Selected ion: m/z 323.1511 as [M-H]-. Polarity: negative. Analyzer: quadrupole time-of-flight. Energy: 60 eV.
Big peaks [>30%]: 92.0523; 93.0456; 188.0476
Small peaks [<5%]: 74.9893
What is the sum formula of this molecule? C18H20N4O2
rdbe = 11
Any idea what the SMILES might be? CN(C(=O)Nc1ccncc1)C1CCCN(c2ccccc2)C1=O
